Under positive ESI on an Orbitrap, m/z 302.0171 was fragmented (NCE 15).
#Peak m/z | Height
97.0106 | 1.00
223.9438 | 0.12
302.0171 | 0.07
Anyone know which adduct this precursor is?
[M+H]+
What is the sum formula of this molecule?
C13H13Cl2NOS
Annotation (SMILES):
COc1c(Cl)cc(Cl)cc1CNCc1cccs1
